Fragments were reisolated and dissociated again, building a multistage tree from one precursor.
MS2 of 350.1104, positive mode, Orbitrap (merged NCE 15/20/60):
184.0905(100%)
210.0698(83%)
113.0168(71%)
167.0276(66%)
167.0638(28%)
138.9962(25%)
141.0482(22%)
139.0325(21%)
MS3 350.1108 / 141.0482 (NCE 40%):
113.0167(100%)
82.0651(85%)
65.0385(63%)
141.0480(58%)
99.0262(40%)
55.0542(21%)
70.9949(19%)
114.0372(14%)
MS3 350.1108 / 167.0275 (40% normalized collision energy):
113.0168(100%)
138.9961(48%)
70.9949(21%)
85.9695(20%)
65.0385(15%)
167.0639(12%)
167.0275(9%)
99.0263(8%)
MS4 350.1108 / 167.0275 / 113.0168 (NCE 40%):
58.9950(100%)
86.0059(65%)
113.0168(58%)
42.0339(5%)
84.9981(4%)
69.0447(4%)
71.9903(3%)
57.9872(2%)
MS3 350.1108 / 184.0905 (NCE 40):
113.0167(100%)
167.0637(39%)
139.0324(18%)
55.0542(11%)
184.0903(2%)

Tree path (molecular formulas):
C15H20N5OS2+, minus C9H11N3OS gives C6H9N2S+
C15H20N5OS2+, minus C8H13N3S gives C7H7N2OS+, minus C3H2O gives C4H5N2S+
C15H20N5OS2+, minus C7H6N2OS gives C8H14N3S+
Question: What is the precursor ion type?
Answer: [M+H]+
Question: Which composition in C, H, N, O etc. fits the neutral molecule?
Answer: C15H19N5OS2
Question: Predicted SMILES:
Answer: O=C(Nc1nc(C2CC2)cs1)NC1CCN(c2nccs2)CC1
